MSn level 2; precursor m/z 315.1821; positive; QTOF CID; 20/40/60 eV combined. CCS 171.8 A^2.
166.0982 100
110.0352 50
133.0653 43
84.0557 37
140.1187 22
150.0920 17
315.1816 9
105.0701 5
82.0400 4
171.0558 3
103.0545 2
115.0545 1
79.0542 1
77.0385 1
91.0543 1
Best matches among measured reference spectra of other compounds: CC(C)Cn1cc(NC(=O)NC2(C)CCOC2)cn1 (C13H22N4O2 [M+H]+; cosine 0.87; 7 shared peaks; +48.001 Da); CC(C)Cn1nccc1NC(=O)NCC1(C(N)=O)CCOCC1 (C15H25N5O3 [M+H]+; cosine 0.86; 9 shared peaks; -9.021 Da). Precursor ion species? [M+H]+. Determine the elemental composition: C17H22N4O2. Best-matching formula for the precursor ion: C17H23N4O2+. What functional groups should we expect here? alcohol; urea; benzene ring; pyrazole. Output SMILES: CCCCn1nccc1NC(=O)NC1c2ccccc2CC1O.
